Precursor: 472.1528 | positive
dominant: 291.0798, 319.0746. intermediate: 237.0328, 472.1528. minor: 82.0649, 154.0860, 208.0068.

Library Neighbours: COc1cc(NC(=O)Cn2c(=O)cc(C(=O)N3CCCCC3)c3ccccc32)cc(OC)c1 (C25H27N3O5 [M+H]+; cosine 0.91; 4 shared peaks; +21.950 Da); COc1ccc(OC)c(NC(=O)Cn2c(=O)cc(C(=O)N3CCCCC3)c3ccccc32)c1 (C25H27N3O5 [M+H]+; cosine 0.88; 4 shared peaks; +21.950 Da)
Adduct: [M+H]+
Formula: C23H25N3O6S
Fragments: 319.0746 C15H15N2O4S+; 291.0798 C14H15N2O3S+; 237.0328 C10H9N2O3S+; 208.0068 C9H6NO3S+; 154.0860 C8H12NO2+
Smiles: COc1ccc(NC(=O)C2CCN(S(=O)(=O)c3ccc4[nH]c(=O)ccc4c3)CC2)c(OC)c1
Name: N-(2,4-dimethoxyphenyl)-1-[(2-oxo-1,2-dihydroquinolin-6-yl)sulfonyl]piperidine-4-carboxamide
Instrument: Orbitrap ID-X
Collision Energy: NCE 20
